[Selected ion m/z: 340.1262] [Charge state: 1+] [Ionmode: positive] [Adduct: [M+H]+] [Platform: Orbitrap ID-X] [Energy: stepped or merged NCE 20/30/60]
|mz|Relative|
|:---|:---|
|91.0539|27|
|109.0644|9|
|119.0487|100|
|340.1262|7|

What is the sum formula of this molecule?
C16H16F3N3O2
Structure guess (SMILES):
Cc1ccccc1C(=O)N1CCCC(c2nnc(C(F)(F)F)o2)C1
